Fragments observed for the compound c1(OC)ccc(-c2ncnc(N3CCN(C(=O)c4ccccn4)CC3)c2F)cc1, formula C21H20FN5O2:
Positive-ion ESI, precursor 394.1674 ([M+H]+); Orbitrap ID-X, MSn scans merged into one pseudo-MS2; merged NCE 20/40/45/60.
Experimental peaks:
    78.0338/4 [C5H4N+]
    96.0443/47 [C5H6NO+]
    105.0447/5 [C6H5N2+]
    124.0392/18
    145.0760/15 [C9H9N2+]
    149.0709/30 [C8H9N2O+]
    175.0867/24 [C10H11N2O+]
    203.0854/7
    231.0805/6
    246.1039/28 [C13H13FN3O+]
    394.1671/100 [C21H21FN5O2+]
